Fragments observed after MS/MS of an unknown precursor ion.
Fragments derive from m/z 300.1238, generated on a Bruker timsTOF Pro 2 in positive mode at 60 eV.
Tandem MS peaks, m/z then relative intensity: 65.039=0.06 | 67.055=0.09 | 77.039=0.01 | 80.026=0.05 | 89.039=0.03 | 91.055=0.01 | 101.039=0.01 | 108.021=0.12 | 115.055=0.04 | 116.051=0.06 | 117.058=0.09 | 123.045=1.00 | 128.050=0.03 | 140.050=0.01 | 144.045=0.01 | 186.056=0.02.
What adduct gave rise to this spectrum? [M+H]+
Neutral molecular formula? C17H17NO4
Structure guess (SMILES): CCc1ccc(C(=O)N2CCc3cc(C(=O)OC)ccc32)o1
Name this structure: methyl 1-(5-ethylfuran-2-carbonyl)-2,3-dihydro-1H-indole-5-carboxylate
